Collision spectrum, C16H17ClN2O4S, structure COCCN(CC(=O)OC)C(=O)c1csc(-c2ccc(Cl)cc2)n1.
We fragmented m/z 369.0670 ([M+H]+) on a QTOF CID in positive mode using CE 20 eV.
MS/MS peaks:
221.978 20
309.046 40
337.042 100
369.068 13
Ion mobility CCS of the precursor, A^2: 181.6
